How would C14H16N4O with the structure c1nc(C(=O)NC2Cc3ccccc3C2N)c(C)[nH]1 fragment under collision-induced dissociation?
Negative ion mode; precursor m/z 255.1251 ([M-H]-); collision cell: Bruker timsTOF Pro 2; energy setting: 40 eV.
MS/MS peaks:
mz	RelativeIntensity [%]	Annotation
124.0525	100	C5H6N3O-
81.0467	87	C4H5N2-
106.0412	6	C5H4N3-
CCS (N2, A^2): 165.1
